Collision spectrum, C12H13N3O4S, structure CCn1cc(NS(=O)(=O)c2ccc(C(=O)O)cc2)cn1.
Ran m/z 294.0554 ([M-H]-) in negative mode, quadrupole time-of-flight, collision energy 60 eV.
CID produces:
+++ 30-100%:
76.0323 [C6H4-]
++ 5-30%:
63.9627 [O2S-]	139.9942 [C4H2N3OS-]	93.0357 [C6H5O-]	121.0291 [C7H5O2-]
+ 0-5%:
141.0022 [C6H5O2S-]	81.0325	81.0345	110.0724 [C5H8N3-]	77.0435	92.0502
CCS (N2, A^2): 164.1
